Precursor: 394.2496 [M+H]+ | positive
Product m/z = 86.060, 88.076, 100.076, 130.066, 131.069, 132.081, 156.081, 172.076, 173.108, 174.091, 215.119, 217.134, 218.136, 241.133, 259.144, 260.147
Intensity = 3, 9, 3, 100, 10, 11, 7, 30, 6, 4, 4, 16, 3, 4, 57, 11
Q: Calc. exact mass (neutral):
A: 393.2416
Q: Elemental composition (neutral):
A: C24H31N3O2
Q: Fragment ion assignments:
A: 259.144 C15H19N2O2+; 172.076 C11H10NO+; 130.066 C9H8N+
Q: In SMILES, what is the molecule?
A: CCN(CCNC(=O)CCC1CN(C(C)=O)c2ccccc21)c1cccc(C)c1
Q: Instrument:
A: Bruker timsTOF Pro 2
Q: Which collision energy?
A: 40 eV
Q: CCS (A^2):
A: 191.4
